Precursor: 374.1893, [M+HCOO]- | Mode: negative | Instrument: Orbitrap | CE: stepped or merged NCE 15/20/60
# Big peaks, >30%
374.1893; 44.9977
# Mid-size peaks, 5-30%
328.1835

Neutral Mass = 329.1915
Candidate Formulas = C21H28ClN (+0.2 ppm), C16H25F2N3O2 (-1.2 ppm), C11H28FN5O3S (+4.3 ppm); 13 CHNOPSFCl formulas within 5 ppm
Formula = C16H25F2N3O2
Smiles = O=C(NC1CCN(C(=O)C2CC2)CC1)NC1CCC(F)(F)CC1
